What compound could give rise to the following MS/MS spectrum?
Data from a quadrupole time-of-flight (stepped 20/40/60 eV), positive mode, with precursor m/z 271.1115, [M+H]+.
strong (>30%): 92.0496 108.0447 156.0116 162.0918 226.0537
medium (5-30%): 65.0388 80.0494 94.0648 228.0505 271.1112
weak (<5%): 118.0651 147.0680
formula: C12H18N2O3S
smiles: CCCC(=O)Nc1ccc(S(=O)(=O)N(C)C)cc1
